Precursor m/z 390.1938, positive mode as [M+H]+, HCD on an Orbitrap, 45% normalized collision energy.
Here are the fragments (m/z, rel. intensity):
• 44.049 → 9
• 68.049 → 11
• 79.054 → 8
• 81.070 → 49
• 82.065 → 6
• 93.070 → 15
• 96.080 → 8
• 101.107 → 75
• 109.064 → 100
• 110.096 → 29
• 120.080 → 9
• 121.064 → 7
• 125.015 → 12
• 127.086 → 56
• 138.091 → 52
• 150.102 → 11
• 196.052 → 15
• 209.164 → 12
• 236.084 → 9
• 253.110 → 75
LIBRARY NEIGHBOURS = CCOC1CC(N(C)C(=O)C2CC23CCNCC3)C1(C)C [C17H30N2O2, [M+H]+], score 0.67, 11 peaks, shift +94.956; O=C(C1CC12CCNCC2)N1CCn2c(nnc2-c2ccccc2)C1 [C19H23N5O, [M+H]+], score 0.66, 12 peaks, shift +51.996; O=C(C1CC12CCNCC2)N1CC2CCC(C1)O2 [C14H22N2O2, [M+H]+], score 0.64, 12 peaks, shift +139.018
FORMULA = C21H28ClN3O2
PRECURSOR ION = C21H29ClN3O2+
FRAGMENTS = 253.110 C13H18ClN2O+; 196.052 C10H11ClNO+; 138.091 C8H12NO+; 127.086 C6H11N2O+; 110.096 C7H12N+; 109.064 C7H9O+; 101.107 C5H13N2+; 81.070 C6H9+
SMILES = CC1CN(C(=O)C2CC23CCNCC3)CCN1C(=O)Cc1cccc(Cl)c1
